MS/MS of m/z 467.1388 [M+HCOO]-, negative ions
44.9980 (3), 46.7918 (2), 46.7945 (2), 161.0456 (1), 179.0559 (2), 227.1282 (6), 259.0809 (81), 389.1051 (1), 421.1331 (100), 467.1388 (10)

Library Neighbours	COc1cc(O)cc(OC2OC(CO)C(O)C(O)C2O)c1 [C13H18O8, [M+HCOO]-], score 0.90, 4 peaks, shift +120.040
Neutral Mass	422.1424
Formula	C17H26O12
Class	Terpene glycosides
Smiles	COC(=O)C1=COC(OC2OC(CO)C(O)C(O)C2O)C2C1C(O)C(O)C2(C)O
Name	Lamalbid
Reported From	Lamium album, Lamium amplexicaule and 6 more
Instrument	Orbitrap ID-X
Collision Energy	NCE 15%
